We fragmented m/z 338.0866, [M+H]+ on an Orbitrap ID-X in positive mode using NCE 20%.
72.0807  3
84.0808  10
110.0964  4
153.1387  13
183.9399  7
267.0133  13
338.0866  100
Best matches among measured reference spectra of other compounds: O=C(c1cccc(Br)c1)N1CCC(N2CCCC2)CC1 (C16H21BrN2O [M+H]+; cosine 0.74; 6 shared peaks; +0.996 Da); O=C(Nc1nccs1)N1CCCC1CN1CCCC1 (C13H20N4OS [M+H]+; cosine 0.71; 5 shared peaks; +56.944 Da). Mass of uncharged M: 337.0790. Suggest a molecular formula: C15H20BrN3O. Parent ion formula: C15H21BrN3O+. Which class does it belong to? Pyridines and derivatives / Pyridinecarboxylic acids and derivatives. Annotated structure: O=C(c1cncc(Br)c1)N1CCC(N2CCCC2)CC1.
